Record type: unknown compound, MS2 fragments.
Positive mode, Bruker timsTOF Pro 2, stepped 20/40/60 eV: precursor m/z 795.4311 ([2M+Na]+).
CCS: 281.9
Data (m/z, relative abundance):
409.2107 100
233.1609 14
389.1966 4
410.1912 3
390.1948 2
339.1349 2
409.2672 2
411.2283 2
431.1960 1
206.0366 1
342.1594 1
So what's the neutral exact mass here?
386.2206
Which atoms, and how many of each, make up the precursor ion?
C44H60N4NaO8+
Determine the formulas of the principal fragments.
409.2107 C22H30N2NaO4+
State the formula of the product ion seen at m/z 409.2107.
C22H30N2NaO4+
What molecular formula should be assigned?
C22H30N2O4
Compute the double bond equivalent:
9
Output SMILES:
CC1CCCN(C(=O)C2CCN(C(=O)CC(C(=O)O)c3ccccc3)CC2)C1
